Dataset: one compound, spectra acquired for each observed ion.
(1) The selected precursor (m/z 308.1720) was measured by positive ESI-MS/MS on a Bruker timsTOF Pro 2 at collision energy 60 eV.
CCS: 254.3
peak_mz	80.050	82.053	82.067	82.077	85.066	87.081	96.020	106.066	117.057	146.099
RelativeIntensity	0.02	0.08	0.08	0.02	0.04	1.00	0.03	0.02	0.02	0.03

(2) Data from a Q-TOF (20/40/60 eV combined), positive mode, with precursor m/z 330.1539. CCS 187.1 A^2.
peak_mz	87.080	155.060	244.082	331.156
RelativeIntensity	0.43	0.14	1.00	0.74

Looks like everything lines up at 307.1647 from 308.1720 as [M+H]+; 307.1647 from 330.1539 as [M+Na]+ neutral.
- What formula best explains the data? C14H21N5O3
- What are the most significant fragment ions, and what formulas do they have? from the [M+Na]+ precursor, 244.082 C11H10N5O2+, 87.080 C5H11O+
- Which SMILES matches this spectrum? CCC(C)(OC)c1noc(-c2cn(C3CCOCC3)nn2)n1
